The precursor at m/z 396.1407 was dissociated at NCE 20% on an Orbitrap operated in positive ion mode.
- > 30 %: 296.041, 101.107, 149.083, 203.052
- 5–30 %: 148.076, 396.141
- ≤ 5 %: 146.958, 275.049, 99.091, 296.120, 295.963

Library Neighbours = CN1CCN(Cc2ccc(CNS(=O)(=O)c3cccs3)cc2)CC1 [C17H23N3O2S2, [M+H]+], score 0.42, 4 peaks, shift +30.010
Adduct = [M+H]+
Neutral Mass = 395.1337
Candidate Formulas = C15H21ClF3N5O2 (-0.4 ppm), C18H25N3O3S2 (-0.8 ppm), C19H26NO4PS (+3.6 ppm), C13H20F3N7O2S (-4.3 ppm); 66 CHNOPSFCl formulas within 5 ppm
Formula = C18H25N3O3S2
Precursor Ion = C18H26N3O3S2+
Smiles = COc1ccc(C(CNS(=O)(=O)c2cccs2)N2CCN(C)CC2)cc1
